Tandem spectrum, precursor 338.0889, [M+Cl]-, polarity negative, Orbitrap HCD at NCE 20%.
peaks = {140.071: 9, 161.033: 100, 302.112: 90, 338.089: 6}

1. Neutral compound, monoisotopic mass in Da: 303.1195
2. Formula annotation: C13H16F3N3O2
3. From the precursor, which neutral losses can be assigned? ClH (hydrogen chloride) to 302.112
4. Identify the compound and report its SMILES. O=C(Nc1ccc(C(F)(F)F)nc1)NC1(CO)CCCC1
